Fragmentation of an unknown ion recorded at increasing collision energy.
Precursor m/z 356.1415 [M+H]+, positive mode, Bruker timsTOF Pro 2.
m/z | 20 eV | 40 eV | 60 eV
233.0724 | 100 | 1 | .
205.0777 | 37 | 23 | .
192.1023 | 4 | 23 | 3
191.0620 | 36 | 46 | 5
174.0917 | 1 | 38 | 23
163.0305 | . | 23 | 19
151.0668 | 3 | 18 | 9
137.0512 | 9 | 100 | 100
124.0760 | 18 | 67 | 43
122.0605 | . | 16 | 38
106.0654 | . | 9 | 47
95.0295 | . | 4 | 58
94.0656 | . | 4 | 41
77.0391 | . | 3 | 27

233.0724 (C12H10FN2O2+) rules the low-energy spectrum, and 137.0512 (C7H6FN2+) rules the high-energy one.
1. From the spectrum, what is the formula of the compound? C19H18FN3O3
2. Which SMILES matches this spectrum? Cc1ccc(NC(=O)CCCc2nc(-c3ccc(F)cc3)no2)c(O)c1
